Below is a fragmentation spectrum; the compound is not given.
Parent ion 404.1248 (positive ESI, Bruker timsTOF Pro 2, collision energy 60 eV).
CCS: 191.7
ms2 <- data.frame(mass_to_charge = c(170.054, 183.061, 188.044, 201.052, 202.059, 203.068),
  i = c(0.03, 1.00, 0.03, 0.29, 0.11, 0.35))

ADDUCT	[M+H]+
NEUTRAL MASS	403.1166
PRECURSOR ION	C20H20F2N3O2S+
FRAGMENTS	203.068 C13H9F2+, 201.052 C13H7F2+
FORMULA	C20H19F2N3O2S
RDBE	12
GROUPS	thioether, benzene ring, aryl fluoride
SMILES	O=c1[nH]nc(SC(c2ccc(F)cc2)c2ccc(F)cc2)n1CC1CCCO1
